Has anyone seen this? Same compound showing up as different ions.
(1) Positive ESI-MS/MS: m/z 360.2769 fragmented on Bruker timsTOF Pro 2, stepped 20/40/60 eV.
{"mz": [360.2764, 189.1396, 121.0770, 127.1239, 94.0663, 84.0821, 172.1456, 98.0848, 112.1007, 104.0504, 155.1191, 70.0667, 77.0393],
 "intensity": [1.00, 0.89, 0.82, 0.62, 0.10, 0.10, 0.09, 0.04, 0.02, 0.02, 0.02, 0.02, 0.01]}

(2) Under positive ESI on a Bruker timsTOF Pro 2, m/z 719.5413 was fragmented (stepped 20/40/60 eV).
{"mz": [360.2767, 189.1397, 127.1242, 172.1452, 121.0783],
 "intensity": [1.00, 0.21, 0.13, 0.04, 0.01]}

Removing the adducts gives 359.2696 from 360.2769 as [M+H]+, 359.2670 from 719.5413 as [2M+H]+.
- What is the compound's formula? C20H33N5O
- Which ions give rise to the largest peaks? from the [M+H]+ precursor, 189.1396 C12H17N2+, 127.1239 C7H15N2+, 121.0770 C7H9N2+, 94.0663 C6H8N+, 84.0821 C5H10N+
- Can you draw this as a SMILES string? CC(C(=O)NC1CCCc2cn(C3CCCC3)nc21)N1CCN(C)CC1
